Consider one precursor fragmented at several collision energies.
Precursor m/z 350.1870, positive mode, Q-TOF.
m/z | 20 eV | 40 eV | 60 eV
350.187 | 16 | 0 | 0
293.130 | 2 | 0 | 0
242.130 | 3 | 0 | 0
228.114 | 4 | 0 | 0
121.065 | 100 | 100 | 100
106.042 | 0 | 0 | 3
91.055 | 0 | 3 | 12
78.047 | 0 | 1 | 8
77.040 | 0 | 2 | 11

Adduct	[M+H]+
Fragments	121.065 C8H9O+, 91.055 C7H7+, 77.040 C6H5+
Formula	C21H23N3O2
Smiles	Cc1ccc2nc(CN(CC=C)Cc3ccc(OC)cc3)cc(=O)n2c1
